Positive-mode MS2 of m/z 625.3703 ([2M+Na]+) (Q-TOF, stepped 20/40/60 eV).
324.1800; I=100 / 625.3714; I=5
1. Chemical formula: C16H23N5O
